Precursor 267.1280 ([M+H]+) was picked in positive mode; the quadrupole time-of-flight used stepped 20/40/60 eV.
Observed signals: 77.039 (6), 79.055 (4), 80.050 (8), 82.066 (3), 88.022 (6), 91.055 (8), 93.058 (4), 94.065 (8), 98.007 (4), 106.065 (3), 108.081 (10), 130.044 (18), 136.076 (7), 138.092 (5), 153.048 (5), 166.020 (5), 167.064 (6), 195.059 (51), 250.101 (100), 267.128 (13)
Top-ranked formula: C12H18N4OS. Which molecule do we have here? 6-cyclopropyl-5-[(3-ethyl-1,2,4-thiadiazol-5-yl)amino]piperidin-2-one. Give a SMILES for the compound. CCc1nsc(NC2CCC(=O)NC2C2CC2)n1.
